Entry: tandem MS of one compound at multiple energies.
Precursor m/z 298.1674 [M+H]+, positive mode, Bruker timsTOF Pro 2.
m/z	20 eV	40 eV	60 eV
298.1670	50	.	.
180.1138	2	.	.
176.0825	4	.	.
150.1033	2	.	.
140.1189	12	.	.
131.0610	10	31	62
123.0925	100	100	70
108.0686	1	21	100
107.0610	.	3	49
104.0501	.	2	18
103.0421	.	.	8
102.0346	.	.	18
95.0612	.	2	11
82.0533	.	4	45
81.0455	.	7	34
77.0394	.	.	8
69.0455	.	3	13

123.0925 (C7H11N2+) rules the low-energy spectrum, and 108.0686 (C6H8N2+) rules the high-energy one.
Q: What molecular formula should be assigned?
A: C16H19N5O
Q: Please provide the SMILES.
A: C(#N)c1ccc(NCC(=O)NC(c2ncc[nH]2)C(C)C)cc1
